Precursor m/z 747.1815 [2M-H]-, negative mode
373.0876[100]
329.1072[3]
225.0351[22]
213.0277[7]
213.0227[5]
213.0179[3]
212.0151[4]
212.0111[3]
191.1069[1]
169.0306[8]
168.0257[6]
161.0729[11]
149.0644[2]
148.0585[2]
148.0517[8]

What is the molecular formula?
C18H18N2O5S
Product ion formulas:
213.0227 C9H9O4S-, 161.0729 C9H9N2O-
Propose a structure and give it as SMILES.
Cc1cc(C(=O)O)cc(S(=O)(=O)N2CC(=O)N(C)c3ccccc32)c1C
Instrument:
Bruker timsTOF Pro 2
Collision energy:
40 eV
Collision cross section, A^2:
253.1
